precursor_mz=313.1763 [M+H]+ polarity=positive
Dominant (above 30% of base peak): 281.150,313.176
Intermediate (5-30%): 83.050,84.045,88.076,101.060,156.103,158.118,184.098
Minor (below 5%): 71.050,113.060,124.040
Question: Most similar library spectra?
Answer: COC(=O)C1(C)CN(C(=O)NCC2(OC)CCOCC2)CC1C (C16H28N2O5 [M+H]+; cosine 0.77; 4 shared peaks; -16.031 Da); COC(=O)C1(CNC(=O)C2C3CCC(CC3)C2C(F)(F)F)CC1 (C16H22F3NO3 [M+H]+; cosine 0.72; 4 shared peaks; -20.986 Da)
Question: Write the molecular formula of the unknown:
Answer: C15H24N2O5
Question: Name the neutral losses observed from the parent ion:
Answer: CH4O (methanol) to 281.150
Question: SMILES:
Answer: COC(=O)C1(CNC(=O)N2CC(C)OC3(CCOC3)C2)CC1
Question: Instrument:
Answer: Bruker timsTOF Pro 2
Question: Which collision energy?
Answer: 20/40/60 eV combined
Question: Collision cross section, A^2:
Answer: 174.4
